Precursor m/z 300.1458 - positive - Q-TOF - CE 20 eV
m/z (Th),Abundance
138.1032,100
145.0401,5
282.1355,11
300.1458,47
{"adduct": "[M+H]+", "candidate_formulas": "C15H17N5O2 (+1.0 ppm), C11H22FNO7 (+1.6 ppm), C13H22N3O3P (-4.5 ppm), C10H17F4N5O (+5.4 ppm), C9H19F2N5O4 (-6.6 ppm); 24 CHNOPSFCl formulas within 10 ppm", "formula": "C15H17N5O2", "groups": "ester; benzene ring; pyrazole", "smiles": "CCCn1c(C)nnc1COC(=O)c1cccc2cn[nH]c12"}
